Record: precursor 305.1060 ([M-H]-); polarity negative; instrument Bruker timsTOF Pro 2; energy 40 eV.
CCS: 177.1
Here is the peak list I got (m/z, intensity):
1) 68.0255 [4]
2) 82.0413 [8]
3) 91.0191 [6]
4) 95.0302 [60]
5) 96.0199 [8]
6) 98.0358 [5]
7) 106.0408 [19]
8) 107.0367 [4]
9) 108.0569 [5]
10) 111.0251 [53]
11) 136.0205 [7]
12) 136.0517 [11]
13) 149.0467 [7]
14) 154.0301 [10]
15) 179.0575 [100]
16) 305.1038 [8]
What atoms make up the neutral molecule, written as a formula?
C14H15FN4O3
Assigned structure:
COc1ccc(F)cc1C(=O)NC1CCOC1c1ncn[nH]1
